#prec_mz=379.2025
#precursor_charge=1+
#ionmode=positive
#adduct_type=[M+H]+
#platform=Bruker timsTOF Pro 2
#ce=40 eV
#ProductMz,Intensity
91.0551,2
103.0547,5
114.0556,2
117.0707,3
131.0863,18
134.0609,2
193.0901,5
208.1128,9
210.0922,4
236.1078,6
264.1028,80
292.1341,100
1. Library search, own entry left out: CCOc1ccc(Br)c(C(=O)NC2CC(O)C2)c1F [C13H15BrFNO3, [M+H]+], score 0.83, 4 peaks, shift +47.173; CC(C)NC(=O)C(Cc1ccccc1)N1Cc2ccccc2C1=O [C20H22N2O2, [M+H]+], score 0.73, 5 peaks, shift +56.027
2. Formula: C23H26N2O3
3. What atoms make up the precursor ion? C23H27N2O3+
4. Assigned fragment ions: 292.1341 C19H18NO2+, 264.1028 C17H14NO2+, 236.1078 C16H14NO+, 208.1128 C15H14N+, 193.0901 C14H11N+, 131.0863 C10H11+, 103.0547 C8H7+
5. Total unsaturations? 12
6. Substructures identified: amide; benzene ring; morpholine
7. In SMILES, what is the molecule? Cc1ccc(C(=O)N2CCOCC2)cc1NC(=O)C1(c2ccccc2)CCC1
8. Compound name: N-[2-methyl-5-(morpholine-4-carbonyl)phenyl]-1-phenylcyclobutane-1-carboxamide
